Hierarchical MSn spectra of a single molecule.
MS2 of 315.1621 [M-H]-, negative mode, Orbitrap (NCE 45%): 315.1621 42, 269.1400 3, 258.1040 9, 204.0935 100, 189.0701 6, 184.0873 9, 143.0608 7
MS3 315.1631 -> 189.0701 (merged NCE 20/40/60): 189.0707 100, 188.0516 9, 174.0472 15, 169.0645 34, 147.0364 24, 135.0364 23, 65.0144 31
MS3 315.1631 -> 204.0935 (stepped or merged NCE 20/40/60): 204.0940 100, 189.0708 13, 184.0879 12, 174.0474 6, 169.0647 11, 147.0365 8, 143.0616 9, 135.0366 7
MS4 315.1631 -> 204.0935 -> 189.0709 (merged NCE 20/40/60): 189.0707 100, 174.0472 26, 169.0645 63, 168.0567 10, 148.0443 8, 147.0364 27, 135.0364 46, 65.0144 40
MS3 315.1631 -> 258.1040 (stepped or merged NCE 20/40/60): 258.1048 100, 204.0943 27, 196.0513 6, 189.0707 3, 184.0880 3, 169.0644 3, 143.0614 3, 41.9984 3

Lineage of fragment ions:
C17H20FN4O- -(C6H9NO)-> C11H11FN3- -(CH3)-> C10H8FN3-
{"formula": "C17H21FN4O", "smiles": "c1(C)cc(C)n(-c2ccc(NC(=O)C3CCN(C)C3)cc2F)n1"}
